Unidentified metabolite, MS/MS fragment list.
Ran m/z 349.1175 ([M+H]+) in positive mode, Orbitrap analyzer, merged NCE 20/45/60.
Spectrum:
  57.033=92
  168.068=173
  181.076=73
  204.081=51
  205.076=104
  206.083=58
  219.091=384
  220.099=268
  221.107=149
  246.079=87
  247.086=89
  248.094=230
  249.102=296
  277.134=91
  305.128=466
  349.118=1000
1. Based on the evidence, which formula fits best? C20H16N2O4
2. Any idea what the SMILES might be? C1OC(=O)C(O)(CC)c2cc3n(c(=O)c21)Cc1cc2ccccc2nc1-3
3. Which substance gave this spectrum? camptothecin
